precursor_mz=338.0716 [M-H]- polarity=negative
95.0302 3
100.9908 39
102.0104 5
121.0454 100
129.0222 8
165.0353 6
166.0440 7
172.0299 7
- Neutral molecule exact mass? 339.0786
- Possible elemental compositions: C15H15ClFN3O3 (+0.8 ppm), C8H15ClFN9OS (-1.2 ppm), C14H15FN3O4P (+1.3 ppm), C11H13F4N5OS (+3.5 ppm), C13H19F2NO3S2 (+4.2 ppm); 86 CHNOPSFCl formulas within 10 ppm
- What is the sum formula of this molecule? C15H15ClFN3O3
- What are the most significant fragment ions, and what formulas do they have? 129.0222 C5H6ClN2-, 121.0454 C8H6F-, 100.9908 C3H2ClN2-
- Report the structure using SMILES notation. N(C(=O)c1c(Cl)cnn1CC)C(CC(=O)O)c1ccc(F)cc1
- Instrument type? Bruker timsTOF Pro 2
- Energy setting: 40 eV
- CCS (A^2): 175.7
